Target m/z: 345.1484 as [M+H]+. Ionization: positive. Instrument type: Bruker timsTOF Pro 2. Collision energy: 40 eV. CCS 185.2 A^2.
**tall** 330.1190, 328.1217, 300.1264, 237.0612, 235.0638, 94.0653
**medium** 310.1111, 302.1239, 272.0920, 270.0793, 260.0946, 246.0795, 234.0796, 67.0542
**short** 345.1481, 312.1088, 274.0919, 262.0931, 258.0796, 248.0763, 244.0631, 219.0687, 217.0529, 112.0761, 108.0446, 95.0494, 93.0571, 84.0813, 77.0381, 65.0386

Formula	C18H21ClN4O
Smiles	Cc1c(-c2ccc(Cl)cc2)nnc(N2CCCC(C(N)=O)C2)c1C
